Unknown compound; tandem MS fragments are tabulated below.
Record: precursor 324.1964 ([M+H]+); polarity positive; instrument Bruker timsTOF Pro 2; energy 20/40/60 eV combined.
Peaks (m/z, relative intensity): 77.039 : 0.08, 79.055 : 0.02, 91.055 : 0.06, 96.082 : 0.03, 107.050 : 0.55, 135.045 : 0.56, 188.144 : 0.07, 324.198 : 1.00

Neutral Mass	323.1885
Precursor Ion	C21H26NO2+
Formula	C21H25NO2
Name	4-[(3-ethyl-4-phenylpiperidin-1-yl)methyl]benzoic acid
Smiles	CCC1CN(Cc2ccc(C(=O)O)cc2)CCC1c1ccccc1
